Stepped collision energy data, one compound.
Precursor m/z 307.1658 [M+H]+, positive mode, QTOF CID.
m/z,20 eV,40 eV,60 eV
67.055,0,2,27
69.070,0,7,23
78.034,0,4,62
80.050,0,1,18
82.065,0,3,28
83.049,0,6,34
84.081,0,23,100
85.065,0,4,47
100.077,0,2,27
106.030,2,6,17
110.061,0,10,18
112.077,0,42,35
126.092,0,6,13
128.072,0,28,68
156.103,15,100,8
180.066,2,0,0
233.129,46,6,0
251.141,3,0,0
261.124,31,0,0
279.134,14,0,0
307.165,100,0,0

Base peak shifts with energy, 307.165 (C16H23N2O4+) first, then 84.081 (C5H10N+) at the top of the ramp.
- Which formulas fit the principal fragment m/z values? 279.134 C14H19N2O4+; 261.124 C14H17N2O3+; 233.129 C13H17N2O2+; 156.103 C8H14NO2+; 128.072 C6H10NO2+; 126.092 C7H12NO+; 112.077 C6H10NO+; 110.061 C6H8NO+
- Elemental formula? C16H22N2O4
- What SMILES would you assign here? CCOCC1CCN(C(=O)c2ccc(C(=O)OCC)cn2)C1
